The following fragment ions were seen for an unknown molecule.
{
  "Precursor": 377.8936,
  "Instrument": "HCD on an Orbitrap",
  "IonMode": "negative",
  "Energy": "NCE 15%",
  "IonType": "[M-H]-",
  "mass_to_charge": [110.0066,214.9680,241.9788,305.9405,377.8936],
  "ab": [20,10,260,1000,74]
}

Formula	C8H8Cl3N3O4S2
Smiles	NS(=O)(=O)c1cc2c(cc1Cl)NC(C(Cl)Cl)NS2(=O)=O
